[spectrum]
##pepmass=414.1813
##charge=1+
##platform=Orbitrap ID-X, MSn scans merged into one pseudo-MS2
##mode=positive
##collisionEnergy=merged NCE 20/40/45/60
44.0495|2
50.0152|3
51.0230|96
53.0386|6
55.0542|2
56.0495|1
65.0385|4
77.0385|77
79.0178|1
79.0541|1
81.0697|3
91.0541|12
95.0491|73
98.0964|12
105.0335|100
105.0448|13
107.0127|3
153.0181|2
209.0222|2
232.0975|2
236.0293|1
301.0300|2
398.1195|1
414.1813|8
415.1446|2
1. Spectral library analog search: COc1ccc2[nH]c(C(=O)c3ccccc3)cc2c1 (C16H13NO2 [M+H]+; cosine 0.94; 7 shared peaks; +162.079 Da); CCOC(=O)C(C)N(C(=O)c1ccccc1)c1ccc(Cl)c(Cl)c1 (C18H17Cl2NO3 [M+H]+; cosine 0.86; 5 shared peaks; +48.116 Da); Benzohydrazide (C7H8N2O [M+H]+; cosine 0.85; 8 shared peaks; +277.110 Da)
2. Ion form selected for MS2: [M+H]+
3. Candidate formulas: C16H25FN7O3P (-0.1 ppm), C25H23N3O3 (+0.2 ppm), C16H29ClFN3O6 (+2.7 ppm), C19H34Cl2FNOS (+4.4 ppm); 61 CHNOPSFCl formulas within 5 ppm
4. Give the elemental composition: C25H23N3O3
5. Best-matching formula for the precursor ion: C25H24N3O3+
6. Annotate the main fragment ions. 105.0335 C7H5O+, 91.0541 C7H7+, 77.0385 C6H5+
7. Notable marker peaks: 105.0335 = benzoyl; 91.0541 = benzyl/tropylium; 77.0385 = phenyl
8. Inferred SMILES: COC(=O)c1ccc2c(c1)nc(NC(=O)c1ccccc1)n2CCCc1ccccc1
